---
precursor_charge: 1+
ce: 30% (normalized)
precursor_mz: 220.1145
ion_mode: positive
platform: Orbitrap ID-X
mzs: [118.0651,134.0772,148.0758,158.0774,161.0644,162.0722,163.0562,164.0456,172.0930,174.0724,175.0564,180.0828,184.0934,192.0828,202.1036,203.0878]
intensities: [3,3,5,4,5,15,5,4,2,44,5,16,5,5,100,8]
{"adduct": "[M+H-H2O]+", "neutral_mass": "237.1172", "formula": "C11H16BNO4", "groups": "alcohol; primary amine; benzene ring", "name": "Epetraborole", "smiles": "NCC1OB(O)c2c(OCCCO)cccc21"}
